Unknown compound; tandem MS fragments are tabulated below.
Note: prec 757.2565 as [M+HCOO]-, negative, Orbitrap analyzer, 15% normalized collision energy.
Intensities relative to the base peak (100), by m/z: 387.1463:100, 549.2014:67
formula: C33H44O17
smiles: c1cc(OC2OC(CO)C(O)C(O)C2O)c(OC)cc1C1OCC2C(c3cc(OC)c(OC4OC(CO)C(O)C(O)C4O)c(OC)c3)OCC12
name: (+)-Medioresinol Di-O-
